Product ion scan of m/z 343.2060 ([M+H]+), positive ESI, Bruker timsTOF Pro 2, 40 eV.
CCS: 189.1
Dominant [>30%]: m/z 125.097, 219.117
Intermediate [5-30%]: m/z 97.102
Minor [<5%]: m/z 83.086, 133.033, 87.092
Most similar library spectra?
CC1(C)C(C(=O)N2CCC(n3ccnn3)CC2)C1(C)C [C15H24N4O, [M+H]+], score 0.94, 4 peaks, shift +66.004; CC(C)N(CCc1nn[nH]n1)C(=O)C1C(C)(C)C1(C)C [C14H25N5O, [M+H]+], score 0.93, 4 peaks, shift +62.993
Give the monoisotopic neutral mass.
342.1977
Which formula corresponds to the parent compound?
C17H30N2O3S
Label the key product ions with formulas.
133.033 C5H9O2S+, 125.097 C8H13O+, 97.102 C7H13+, 83.086 C6H11+
Structure, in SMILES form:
C1CN(C(=O)C2C(C)(C)C2(C)C)CCN1C1CCS(=O)(=O)CC1
What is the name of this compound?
4-[4-(2,2,3,3-tetramethylcyclopropanecarbonyl)piperazin-1-yl]-1lambda6-thiane-1,1-dione
